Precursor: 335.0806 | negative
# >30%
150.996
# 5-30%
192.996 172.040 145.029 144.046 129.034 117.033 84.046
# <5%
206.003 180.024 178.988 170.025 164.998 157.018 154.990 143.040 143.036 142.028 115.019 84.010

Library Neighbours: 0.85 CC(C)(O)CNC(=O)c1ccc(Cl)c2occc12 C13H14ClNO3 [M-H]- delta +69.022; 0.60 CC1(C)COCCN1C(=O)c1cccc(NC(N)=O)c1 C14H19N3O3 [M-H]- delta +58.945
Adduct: [M-H]-
Formula: C16H17ClN2O4
Fragments: 172.040 C10H6NO2-; 150.996 C8H4ClO-; 145.029 C9H5O2-; 144.046 C9H6NO-; 129.034 C9H5O-; 117.033 C8H5O-; 84.046 C4H6NO-; 84.010 C3H2NO2-
Smiles: O=C(NCC(O)CN1CCCC1=O)c1ccc(Cl)c2occc12
Instrument: Bruker timsTOF Pro 2
Collision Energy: 60 eV
Ccs: 179.7
